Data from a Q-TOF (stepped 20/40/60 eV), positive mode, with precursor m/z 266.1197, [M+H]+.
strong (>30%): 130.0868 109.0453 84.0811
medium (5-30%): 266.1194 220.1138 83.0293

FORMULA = C14H16FNO3
SMILES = O=C(O)C1CCCCN1C(=O)Cc1ccc(F)cc1
